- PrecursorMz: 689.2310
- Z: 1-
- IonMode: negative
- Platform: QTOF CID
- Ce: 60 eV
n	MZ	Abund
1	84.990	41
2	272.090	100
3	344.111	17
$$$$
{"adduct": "[2M-H]-", "formula": "C16H18F3NO4", "precursor_ion": "C32H35F6N2O8-", "fragments": "344.111 C16H17F3NO4-; 272.090 C13H13F3NO2-; 84.990 CF3O-", "groups": "carboxylic acid; amide; benzene ring; trifluoromethyl", "smiles": "CCN(CCC(=O)O)C(=O)C1CC1c1ccccc1OC(F)(F)F"}
